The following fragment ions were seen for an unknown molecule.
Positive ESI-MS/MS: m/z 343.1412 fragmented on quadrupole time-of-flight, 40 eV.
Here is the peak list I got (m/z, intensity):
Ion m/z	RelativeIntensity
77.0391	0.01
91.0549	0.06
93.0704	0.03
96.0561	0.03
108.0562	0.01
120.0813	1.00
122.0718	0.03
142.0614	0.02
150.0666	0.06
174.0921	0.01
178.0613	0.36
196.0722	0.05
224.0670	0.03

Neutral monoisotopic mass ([M+H]+): 343.1412 - 1.0073 = 342.1339 Da
Neutral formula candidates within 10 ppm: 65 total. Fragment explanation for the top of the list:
C14H19FN4O5 -0.1 ppm, 100%
C10H18N10O2S +1.3 ppm, 100%
C17H18N4O4 +3.3 ppm, 100%
Tied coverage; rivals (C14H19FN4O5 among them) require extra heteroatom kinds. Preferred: C17H18N4O4, +3.3 ppm, RDBE 11.
Assigned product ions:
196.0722 C8H10N3O3+, loss of C9H9NO
178.0613 C8H8N3O2+, loss of C9H11NO2
150.0666 C7H8N3O+, loss of C10H11NO3
120.0813 C8H10N+, loss of C9H9N3O4
91.0549 C7H7+, loss of C10H12N4O4
Identified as Cc1ccc(N2CC(C(=O)Nc3ccn(CC(=O)O)n3)CC2=O)cc1 (molecular formula C17H18N4O4).
